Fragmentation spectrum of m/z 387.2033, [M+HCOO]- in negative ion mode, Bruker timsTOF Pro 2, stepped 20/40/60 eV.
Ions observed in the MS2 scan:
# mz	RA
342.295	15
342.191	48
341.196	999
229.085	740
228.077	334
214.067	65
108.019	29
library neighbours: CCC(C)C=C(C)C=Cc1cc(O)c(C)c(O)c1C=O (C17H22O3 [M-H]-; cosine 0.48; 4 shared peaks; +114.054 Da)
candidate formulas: C19H26N4O2 (-1.4 ppm), C11H31ClN8S (-8.8 ppm), C14H32FN2O4P (-9.6 ppm); 33 CHNOPSFCl formulas within 10 ppm
formula: C19H26N4O2
fragments: 341.196 C19H25N4O2-; 228.077 C12H10N3O2-
neutral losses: CH2O2 (formic acid from the adduct) to 341.196
smiles: Cn1cc(C(=O)Nc2ccc(OCCN3CCC(C)C3)cc2)c(C)n1
